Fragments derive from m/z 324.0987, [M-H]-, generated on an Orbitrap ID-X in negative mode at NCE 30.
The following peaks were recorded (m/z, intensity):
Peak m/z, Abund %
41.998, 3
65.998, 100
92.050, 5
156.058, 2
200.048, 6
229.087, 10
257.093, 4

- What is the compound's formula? C17H15N3O4
- Structure, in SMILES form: CCOC(=O)c1ccc(-c2ccc(C=NNC(=O)CC#N)o2)cc1
- Compound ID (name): ethyl 4-(5-{(E)-[2-(cyanoacetyl)hydrazinylidene]methyl}furan-2-yl)benzoate
